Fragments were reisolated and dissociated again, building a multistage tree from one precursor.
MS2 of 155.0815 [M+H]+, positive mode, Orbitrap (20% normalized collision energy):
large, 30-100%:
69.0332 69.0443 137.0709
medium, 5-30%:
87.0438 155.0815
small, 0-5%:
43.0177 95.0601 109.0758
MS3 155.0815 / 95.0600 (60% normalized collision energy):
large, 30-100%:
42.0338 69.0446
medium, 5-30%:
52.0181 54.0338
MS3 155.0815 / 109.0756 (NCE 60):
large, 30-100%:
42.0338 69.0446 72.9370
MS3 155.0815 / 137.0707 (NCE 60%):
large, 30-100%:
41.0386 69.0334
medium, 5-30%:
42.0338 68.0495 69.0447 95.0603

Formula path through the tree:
C7H11N2O2+, minus C2H4O2 gives C5H7N2+
C7H11N2O2+, minus CH2O2 gives C6H9N2+
C7H11N2O2+, minus H2O gives C7H9N2O+
FORMULA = C7H10N2O2
NAME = 3-(1H-Pyrazol-1-yl)butanoic acid
SMILES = CC(CC(=O)O)n1cccn1
